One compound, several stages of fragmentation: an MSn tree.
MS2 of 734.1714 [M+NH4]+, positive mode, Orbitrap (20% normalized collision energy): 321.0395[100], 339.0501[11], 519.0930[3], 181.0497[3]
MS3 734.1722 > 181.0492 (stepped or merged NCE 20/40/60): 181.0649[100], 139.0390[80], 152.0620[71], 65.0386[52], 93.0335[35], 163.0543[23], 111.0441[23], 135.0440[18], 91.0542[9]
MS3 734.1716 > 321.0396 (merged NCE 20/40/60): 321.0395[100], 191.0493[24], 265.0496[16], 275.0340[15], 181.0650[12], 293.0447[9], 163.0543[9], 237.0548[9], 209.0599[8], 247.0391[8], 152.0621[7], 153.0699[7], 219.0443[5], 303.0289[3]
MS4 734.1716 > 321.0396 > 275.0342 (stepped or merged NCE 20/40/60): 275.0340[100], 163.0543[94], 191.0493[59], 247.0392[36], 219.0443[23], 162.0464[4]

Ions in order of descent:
C36H32NO16+ -(C27H23NO12)-> C9H9O4+
C36H32NO16+ -(C18H23NO10)-> C18H9O6+ -(CH2O2)-> C17H7O4+
Which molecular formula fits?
C36H28O16
Assign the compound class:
2-arylbenzofuran flavonoids
Which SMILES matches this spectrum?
O=C(C=Cc1cc(O)c2oc(-c3ccc(O)c(O)c3)c(C(=O)OC(Cc3ccc(O)c(O)c3)C(=O)O)c2c1)OC(Cc1ccc(O)c(O)c1)C(=O)O
Chemical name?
Schizotenuin A
